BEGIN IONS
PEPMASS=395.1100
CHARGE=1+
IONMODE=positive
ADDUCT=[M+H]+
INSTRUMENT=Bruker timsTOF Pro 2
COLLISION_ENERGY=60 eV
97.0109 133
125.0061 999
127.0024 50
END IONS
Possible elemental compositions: C20H17F3O5 (-0.2 ppm), C18H22N2O4S2 (+1.6 ppm), C15H20F2N2O6S (+4.3 ppm), C10H21F2N4O8P (-9.6 ppm), C11H22ClF3N6S2 (+10.0 ppm); 189 CHNOPSFCl formulas within 10 ppm
Neutral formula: C18H22N2O4S2
Candidate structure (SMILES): CCOc1ccc(S(=O)(=O)N2CCN(C(=O)c3sccc3C)CC2)cc1
